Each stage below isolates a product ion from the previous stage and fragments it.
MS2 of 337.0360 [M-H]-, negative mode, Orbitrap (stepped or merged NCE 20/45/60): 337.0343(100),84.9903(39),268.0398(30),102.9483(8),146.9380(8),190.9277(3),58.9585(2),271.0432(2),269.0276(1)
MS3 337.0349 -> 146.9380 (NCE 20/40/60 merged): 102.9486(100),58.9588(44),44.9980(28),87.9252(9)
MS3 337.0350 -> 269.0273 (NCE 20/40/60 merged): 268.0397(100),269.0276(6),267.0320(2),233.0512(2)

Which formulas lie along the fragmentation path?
C16H9ClF3N2O- -(CH2F2O)-> C15H7ClFN2-
- Molecular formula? C16H10ClF3N2O
- What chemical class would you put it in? Organoheterocyclic compounds > Quinolines and derivatives > Aminoquinolines and derivatives
- Tentative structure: FC(F)(F)Oc1ccc(Nc2ccc3cccc(Cl)c3n2)cc1
